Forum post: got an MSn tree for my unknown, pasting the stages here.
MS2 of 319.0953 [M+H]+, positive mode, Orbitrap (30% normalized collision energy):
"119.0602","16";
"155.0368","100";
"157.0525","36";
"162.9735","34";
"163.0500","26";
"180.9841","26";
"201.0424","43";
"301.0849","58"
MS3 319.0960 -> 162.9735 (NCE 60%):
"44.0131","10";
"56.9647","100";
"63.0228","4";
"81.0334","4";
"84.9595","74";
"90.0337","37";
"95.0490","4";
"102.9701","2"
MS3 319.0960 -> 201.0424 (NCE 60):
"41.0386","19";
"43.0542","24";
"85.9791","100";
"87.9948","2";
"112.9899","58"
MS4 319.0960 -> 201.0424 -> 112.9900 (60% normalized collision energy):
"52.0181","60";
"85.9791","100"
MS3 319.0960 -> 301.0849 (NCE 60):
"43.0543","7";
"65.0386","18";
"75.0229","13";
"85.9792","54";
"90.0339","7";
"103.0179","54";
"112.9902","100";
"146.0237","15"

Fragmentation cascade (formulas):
C15H16ClN4O2+ -(H2O)-> C15H14ClN4O+
State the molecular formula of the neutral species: C15H15ClN4O2
Give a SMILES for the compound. c1cc(NC(=O)c2nc(C(C)C)ncc2Cl)ccc1C(N)=O
